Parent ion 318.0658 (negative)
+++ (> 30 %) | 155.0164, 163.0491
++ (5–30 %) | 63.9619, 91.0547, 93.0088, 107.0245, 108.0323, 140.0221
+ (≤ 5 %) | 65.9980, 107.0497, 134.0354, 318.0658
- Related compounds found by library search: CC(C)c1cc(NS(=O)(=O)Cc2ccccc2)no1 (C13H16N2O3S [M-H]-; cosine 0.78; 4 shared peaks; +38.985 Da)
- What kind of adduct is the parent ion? [M-H]-
- Elemental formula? C13H13N5O3S
- Fragment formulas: 155.0164 C7H7O2S-; 91.0547 C7H7-; 63.9619 O2S-
- m/z 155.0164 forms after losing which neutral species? C6H5N5O
- Predicted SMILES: Cc1ccc(S(=O)(=O)Nc2nc3nc(C)cc(=O)n3[nH]2)cc1
- Which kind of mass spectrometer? Orbitrap ID-X
- Energy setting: NCE 45%
